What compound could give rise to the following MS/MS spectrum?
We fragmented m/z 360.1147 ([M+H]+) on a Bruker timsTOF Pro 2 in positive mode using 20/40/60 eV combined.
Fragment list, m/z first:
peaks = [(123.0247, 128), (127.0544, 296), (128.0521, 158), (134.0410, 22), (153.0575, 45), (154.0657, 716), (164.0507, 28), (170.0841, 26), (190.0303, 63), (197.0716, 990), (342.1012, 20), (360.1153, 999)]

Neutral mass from [M+H]+: 360.1147 - 1.0073 = 359.1074 Da.
Candidates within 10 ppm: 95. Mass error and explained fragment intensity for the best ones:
C12H16F2N7O2P +0.9 ppm, 100%
C21H14FN3O2 +1.2 ppm, 100%
C11H12F3N9O2 +2.3 ppm, 100%
While C21H14FN3O2 and C11H12F3N9O2 explain an equal share of the peaks, the assignment goes to C21H14FN3O2 (+1.2 ppm, RDBE 16).
Breaking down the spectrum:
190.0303 C10H5FNO2+, loss of C11H10N2
154.0657 C11H8N+, loss of C10H7FN2O2
153.0575 C11H7N+, loss of C10H8FN2O2
We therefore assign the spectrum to O=C(Nc1ccc(-c2ccccc2)cn1)c1cc(-c2ccccc2F)on1, a compound of formula C21H14FN3O2.
